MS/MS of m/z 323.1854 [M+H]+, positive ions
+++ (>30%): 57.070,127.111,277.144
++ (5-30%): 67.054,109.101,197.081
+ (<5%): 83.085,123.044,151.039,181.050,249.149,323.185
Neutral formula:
C18H26O5
Label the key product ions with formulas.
277.144 C16H21O4+; 197.081 C10H13O4+; 127.111 C8H15O+; 109.101 C8H13+; 67.054 C5H7+; 57.070 C4H9+
Which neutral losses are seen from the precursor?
C2H6O (ethanol) to 277.144
Class-specific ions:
57.070 = butyl cation
Which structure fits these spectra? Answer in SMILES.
CCCCCCCC(=O)c1c(O)cc(O)cc1CC(=O)OCC
State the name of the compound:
Cytosporone b
Top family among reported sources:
Diaporthaceae
Instrument:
Orbitrap ID-X
CE:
NCE 15
